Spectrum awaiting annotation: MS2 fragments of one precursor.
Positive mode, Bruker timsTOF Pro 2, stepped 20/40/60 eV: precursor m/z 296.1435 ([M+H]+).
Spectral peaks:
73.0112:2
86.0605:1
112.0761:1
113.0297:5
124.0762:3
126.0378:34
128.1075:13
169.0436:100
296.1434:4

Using [M+H]+, the arithmetic 296.1435 - 1.0073 gives 295.1362 Da for M.
Accurate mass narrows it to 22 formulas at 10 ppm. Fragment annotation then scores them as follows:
C11H22FN3O3S -1.2 ppm, 37%
C14H21N3O2S +2.6 ppm, 100%
C12H26NO3PS -3.0 ppm, 37%
C13H23ClFNO3 +4.0 ppm, 72%
C9H22ClN7S +5.5 ppm, 26%
Unlike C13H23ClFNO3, C14H21N3O2S can explain m/z 126.0378, namely as C6H8NS+.
Highest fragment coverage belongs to C14H21N3O2S, which deviates by +2.6 ppm and has RDBE 6.
How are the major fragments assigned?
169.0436 C7H9N2OS+, loss of C7H13NO
128.1075 C7H14NO+, loss of C7H8N2OS
126.0378 C6H8NS+, loss of C8H14N2O2
113.0297 C5H7NS+, loss of C9H15N2O2
Parts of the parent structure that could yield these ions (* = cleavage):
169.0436 *C(=O)NCCc1nc(C)cs1
128.1075 *N1CCOCC1C1CC1
126.0378 *CCc1nc(C)cs1
113.0297 *Cc1nc(C)cs1
Note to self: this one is Cc1csc(CCNC(=O)N2CCOCC2C2CC2)n1, C14H21N3O2S.
